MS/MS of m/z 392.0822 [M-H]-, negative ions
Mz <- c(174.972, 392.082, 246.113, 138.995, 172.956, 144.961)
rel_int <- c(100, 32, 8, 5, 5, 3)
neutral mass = 393.0898
candidate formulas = C20H21Cl2NO3 (-0.9 ppm), C16H21F2NO4S2 (+3.7 ppm), C11H14ClF2N9O3 (+4.7 ppm); 77 CHNOPSFCl formulas within 5 ppm
formula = C20H21Cl2NO3
precursor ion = C20H20Cl2NO3-
fragments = 246.113 C14H16NO3-, 174.972 C7H5Cl2O-, 138.995 C7H4ClO-
smiles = O=C(NCC1(c2ccccc2)CCOCC1)C(O)c1cc(Cl)cc(Cl)c1
instrument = Orbitrap ID-X
collision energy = merged NCE 20/30/60
